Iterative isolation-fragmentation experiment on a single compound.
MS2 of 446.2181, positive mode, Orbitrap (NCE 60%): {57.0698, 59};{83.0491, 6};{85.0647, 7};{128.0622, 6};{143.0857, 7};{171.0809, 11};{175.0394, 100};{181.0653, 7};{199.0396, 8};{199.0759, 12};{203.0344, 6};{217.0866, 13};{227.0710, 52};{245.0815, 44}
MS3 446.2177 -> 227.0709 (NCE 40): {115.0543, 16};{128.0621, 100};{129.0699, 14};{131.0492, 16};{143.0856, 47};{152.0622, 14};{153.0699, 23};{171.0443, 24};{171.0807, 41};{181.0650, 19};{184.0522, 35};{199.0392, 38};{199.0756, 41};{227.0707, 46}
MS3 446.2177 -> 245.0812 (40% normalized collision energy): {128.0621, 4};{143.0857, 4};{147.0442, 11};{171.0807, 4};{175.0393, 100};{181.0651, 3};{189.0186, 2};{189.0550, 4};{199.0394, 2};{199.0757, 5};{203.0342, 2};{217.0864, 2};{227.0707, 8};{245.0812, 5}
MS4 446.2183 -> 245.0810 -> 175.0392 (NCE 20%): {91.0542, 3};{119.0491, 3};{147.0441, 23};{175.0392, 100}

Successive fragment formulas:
C24H32NO7+ -(C10H21NO4)-> C14H11O3+
C24H32NO7+ -(C10H19NO3)-> C14H13O4+ -(C4H6O)-> C10H7O3+
ADDUCT: [M+NH4]+
FORMULA: C24H28O7
CLASS: Coumarins and derivatives / Pyranocoumarins
NAME: [8,8-dimethyl-10-(3-methylbut-2-enoyloxy)-2-oxo-9,10-dihydropyrano[2,3-f]chromen-9-yl] 3-methylbutanoate
SMILES: o1c(=O)ccc2ccc3c(c12)C(OC(=O)C=C(C)C)C(OC(=O)CC(C)C)C(C)(C)O3
REPORTED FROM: Glehnia littoralis
